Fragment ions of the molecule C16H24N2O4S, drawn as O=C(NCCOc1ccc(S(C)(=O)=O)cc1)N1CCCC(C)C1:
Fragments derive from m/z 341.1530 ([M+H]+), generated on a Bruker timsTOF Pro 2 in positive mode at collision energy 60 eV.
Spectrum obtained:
```text
- 70.066 ... 0.11 = C4H8N+
- 81.071 ... 0.28 = C6H9+
- 82.065 ... 0.09 = C5H8N+
- 83.086 ... 0.84 = C6H11+
- 84.081 ... 1.00 = C5H10N+
- 87.055 ... 0.15 = C3H7N2O+
- 94.043 ... 0.20 = C6H6O+
- 98.097 ... 0.90 = C6H12N+
- 99.056 ... 0.14 = C4H7N2O+
- 100.113 ... 0.97 = C6H14N+
- 126.092 ... 0.35 = C7H12NO+
- 169.134 ... 0.59 = C9H17N2O+
```
